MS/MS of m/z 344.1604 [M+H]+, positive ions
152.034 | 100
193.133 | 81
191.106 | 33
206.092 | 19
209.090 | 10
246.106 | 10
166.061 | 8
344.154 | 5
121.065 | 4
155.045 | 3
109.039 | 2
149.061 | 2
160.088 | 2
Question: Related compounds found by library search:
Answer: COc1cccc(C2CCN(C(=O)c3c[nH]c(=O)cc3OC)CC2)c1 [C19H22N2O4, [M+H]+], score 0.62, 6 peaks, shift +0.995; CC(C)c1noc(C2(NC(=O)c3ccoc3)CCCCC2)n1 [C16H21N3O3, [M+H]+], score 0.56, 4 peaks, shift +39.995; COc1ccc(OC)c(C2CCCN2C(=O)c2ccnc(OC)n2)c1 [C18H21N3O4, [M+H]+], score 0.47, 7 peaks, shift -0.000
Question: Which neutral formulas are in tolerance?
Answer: C18H21N3O4 (-0.2 ppm), C10H23ClFN7O3 (-1.1 ppm), C14H28F2NO2PS (-4.4 ppm), C18H24ClF2NO (+4.9 ppm); 27 CHNOPSFCl formulas within 5 ppm
Question: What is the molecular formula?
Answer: C18H21N3O4
Question: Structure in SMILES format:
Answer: COc1cccc(N2CCN(C(=O)c3c[nH]c(=O)cc3OC)CC2)c1
Question: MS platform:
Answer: Orbitrap ID-X
Question: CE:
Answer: NCE 30
